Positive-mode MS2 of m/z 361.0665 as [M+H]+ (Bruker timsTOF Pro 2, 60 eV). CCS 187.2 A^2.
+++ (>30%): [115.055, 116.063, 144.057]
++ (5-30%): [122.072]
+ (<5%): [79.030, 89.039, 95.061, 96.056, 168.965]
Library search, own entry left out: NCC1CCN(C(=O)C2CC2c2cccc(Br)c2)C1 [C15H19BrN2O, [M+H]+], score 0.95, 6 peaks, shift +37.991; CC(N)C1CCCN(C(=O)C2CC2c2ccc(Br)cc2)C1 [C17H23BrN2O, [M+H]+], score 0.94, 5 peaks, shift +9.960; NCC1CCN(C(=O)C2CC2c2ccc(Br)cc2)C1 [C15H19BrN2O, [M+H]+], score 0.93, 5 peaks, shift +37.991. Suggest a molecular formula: C16H17BrN4O. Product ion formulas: 122.072 C6H8N3+; 116.063 C9H8+; 115.055 C9H7+. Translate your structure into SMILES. O=C(NCCNc1cnccn1)C1CC1c1ccc(Br)cc1.
